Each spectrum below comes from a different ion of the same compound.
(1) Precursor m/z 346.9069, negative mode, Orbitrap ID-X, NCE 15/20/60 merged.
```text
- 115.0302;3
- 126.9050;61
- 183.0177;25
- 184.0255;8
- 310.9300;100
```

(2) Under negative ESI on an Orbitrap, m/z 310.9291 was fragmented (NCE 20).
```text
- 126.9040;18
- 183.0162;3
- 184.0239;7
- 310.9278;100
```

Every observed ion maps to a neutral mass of 311.9375 from 346.9069 as [M+Cl]-; 311.9364 from 310.9291 as [M-H]-.
{"formula": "C8H4F3IN2", "fragments": "from the [M-H]- precursor, 184.0239 C8H3F3N2-; 183.0162 C8H2F3N2-; 126.9040 I-", "smiles": "FC(F)(F)c1ccc2c(I)[nH]nc2c1"}
